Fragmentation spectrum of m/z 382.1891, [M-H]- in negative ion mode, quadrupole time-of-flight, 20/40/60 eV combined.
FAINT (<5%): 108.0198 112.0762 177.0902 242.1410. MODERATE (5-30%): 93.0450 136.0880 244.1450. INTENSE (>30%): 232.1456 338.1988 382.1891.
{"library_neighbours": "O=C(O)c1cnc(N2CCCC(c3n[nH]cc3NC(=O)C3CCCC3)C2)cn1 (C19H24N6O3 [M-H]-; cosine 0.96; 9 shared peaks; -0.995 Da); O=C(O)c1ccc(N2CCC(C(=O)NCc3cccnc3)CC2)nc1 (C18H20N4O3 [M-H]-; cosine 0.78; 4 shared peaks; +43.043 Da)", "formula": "C20H25N5O3", "fragments": "338.1988 C19H24N5O-, 244.1450 C14H18N3O-, 232.1456 C13H18N3O-, 136.0880 C7H10N3-, 93.0450 C5H5N2-", "neutral_losses": "CO2 (carbon dioxide) to 338.1988", "smiles": "O=C(O)c1cccc(N2CCCC(c3n[nH]cc3NC(=O)C3CCCC3)C2)n1"}
